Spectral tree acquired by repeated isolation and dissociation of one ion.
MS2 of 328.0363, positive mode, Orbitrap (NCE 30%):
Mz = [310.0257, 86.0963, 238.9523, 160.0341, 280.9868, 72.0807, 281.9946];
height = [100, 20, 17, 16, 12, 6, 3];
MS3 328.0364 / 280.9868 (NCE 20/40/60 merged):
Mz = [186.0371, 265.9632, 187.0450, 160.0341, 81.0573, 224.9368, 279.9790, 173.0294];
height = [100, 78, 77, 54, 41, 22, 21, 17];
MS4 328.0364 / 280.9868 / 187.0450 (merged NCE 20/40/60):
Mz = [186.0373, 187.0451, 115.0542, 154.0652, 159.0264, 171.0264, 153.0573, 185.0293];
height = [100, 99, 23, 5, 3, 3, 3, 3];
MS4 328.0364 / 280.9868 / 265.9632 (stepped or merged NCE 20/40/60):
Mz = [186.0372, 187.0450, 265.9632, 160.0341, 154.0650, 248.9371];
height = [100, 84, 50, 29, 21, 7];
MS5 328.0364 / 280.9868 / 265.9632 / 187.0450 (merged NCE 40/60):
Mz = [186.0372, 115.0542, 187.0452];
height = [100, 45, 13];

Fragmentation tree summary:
C14H19BrNOS+, minus C2H7O gives C12H12BrNS+, minus CH3 gives C11H9BrNS+
Give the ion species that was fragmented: [M+H]+. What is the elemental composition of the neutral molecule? C14H18BrNOS. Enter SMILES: s1c(C(O)CN(CC)CC)cc2cc(Br)ccc12.
